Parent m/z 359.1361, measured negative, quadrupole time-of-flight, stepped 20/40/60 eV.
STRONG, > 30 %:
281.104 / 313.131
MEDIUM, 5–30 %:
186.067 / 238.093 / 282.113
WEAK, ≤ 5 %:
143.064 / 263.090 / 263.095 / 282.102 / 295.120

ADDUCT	[M+HCOO]-
CANDIDATE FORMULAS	C16H18N4O3 (0.0 ppm), C12H23FO8 (+0.6 ppm), C15H23ClN2O3 (-5.8 ppm); 40 CHNOPSFCl formulas within 10 ppm
FORMULA	C16H18N4O3
PRECURSOR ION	C17H19N4O5-
GROUPS	amide; methoxy; benzene ring; pyrrolidine; imidazole
SMILES	COC1CC(C(N)=O)N(C(=O)c2ccc(-n3ccnc3)cc2)C1
